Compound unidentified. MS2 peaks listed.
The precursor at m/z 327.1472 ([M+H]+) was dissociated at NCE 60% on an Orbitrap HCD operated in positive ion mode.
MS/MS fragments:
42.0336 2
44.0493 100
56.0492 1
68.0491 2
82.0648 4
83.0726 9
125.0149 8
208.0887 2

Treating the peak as [M+H]+ leaves a neutral of 327.1472 - 1.0073 = 326.1399 Da.
Mass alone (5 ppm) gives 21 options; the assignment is C16H23ClN2O3, error +0.6 ppm, RDBE 6.
Here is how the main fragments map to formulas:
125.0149 C7H6Cl+, loss of C9H18N2O3; chlorobenzyl
83.0726 C5H9N+, loss of C11H15ClNO3
82.0648 C5H8N+, loss of C11H16ClNO3
44.0493 C2H6N+, loss of C14H18ClNO3
Correct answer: COC(=O)NCCOC(c1cccc(Cl)c1)C1CCCNC1 with formula C16H23ClN2O3
